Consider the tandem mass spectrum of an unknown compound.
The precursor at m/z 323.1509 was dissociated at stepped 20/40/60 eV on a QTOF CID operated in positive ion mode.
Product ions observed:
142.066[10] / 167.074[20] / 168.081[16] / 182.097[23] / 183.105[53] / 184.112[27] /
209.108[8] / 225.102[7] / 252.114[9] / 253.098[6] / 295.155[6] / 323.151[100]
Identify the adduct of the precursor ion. [M+H]+. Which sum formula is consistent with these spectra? C18H18N4O2. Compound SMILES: CNC(=O)Cc1noc(-c2cc(C3CC3)nc3ccc(C)cc23)n1.
